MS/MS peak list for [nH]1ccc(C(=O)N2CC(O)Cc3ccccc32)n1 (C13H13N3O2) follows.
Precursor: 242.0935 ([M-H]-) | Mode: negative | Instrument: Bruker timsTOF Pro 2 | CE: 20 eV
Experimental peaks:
Intense, over 30%: m/z 111.0203
Moderate, 5 to 30%: m/z 67.0417 / 214.0980 [C12H12N3O-] / 224.0829 [C13H10N3O-] / 242.0930 [C13H12N3O2-]
Faint, up to 5%: m/z 67.0301 [C3H3N2-]
